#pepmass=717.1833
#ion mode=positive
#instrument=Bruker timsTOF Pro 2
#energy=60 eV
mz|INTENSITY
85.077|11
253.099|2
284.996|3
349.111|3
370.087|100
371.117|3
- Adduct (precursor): [2M+Na]+
- Elemental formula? C13H21N3O4S2
- Formula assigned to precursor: C26H42N6NaO8S4+
- Enter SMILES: CNS(=O)(=O)c1ccccc1S(=O)(=O)N1CCC(N(C)C)C1
